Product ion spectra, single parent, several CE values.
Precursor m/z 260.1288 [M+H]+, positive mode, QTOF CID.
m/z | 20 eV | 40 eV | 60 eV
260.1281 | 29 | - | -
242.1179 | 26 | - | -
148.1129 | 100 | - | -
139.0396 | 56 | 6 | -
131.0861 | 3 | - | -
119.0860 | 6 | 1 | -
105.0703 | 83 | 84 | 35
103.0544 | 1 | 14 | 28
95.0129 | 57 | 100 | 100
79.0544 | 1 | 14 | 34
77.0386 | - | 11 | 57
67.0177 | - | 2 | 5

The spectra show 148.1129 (C10H14N+) as the strongest signal at low energy, with 95.0129 (C5H3O2+) taking its place at high energy.
Determine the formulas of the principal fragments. 242.1179 C15H16NO2+, 148.1129 C10H14N+, 139.0396 C7H7O3+, 105.0703 C8H9+, 103.0544 C8H7+, 95.0129 C5H3O2+, 79.0544 C6H7+, 77.0386 C6H5+. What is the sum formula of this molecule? C15H17NO3. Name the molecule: N-(2-hydroxyethyl)-N-(2-phenylethyl)furan-3-carboxamide. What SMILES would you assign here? O=C(c1ccoc1)N(CCO)CCc1ccccc1.
